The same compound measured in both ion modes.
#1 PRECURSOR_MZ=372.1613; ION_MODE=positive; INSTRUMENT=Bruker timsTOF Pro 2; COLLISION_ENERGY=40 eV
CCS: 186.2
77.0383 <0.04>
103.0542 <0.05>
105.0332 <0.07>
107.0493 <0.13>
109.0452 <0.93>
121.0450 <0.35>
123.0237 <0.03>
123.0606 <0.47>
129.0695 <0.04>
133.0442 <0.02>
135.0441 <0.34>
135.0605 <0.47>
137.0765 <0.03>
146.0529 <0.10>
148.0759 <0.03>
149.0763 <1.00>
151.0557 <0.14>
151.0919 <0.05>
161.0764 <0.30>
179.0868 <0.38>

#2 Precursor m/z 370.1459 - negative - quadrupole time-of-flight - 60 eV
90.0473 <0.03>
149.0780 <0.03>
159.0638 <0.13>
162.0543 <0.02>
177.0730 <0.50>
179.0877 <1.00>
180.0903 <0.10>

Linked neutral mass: 371.1540 from 372.1613 as [M+H]+; 371.1532 from 370.1459 as [M-H]-
Which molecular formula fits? C21H22FNO4
Dominant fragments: from the [M+H]+ precursor, 179.0868 C11H12FO+, 149.0763 C10H10F+, 135.0605 C9H8F+, 123.0606 C8H8F+, 109.0452 C7H6F+
SMILES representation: CN(Cc1ccc(C(=O)O)cc1)C(=O)C1(c2ccc(F)cc2)CCOCC1
What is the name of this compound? 4-({1-[4-(4-fluorophenyl)oxan-4-yl]-N-methylformamido}methyl)benzoic acid
